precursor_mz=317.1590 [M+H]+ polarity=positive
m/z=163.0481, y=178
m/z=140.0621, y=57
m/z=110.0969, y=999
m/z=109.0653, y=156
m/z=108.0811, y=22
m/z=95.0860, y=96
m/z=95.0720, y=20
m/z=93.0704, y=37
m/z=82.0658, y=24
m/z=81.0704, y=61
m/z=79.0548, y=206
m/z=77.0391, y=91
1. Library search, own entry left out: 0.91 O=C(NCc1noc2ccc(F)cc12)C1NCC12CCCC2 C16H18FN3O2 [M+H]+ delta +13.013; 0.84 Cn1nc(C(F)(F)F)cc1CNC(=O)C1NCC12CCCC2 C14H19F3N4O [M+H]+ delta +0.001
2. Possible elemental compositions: C16H23ClF2N2 (-0.2 ppm), C14H19F3N4O (+2.0 ppm), C10H21N8O2P (-2.5 ppm), C11H21ClN8O (-3.0 ppm), C12H24N6S2 (+4.2 ppm); 38 CHNOPSFCl formulas within 10 ppm
3. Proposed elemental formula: C14H19F3N4O
4. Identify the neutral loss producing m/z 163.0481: C8H14N2O
5. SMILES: Cn1ncc(C(F)(F)F)c1CNC(=O)C1NCC12CCCC2
6. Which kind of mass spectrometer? Bruker timsTOF Pro 2
7. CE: 40 eV
8. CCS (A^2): 171.5
